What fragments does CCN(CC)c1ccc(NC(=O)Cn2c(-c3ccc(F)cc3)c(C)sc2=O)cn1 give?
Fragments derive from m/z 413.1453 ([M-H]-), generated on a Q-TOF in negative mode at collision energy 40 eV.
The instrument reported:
big peaks: 160.056 188.052 208.024 [C10H7FNOS-] 247.119. mid-size peaks: 162.072 194.046 [C10H9FNS-] 291.105 354.130.
Collision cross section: 209.0
